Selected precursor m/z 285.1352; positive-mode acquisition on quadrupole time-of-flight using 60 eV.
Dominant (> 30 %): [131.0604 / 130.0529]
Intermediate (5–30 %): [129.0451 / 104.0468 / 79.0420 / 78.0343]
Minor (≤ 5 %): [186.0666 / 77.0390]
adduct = [M+H]+
neutral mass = 284.1273
candidate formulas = C15H16N4O2 (+2.1 ppm), C11H21FO7 (+2.8 ppm), C11H24O6S (-5.1 ppm); 25 CHNOPSFCl formulas within 10 ppm
formula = C15H16N4O2
fragments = 131.0604 C8H7N2+; 130.0529 C8H6N2+; 129.0451 C8H5N2+; 79.0420 C5H5N+; 78.0343 C5H4N+
rdbe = 10
groups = amide; pyridine
smiles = O=C(NCC(=O)NCC1CC1)c1ccc2cnccc2n1
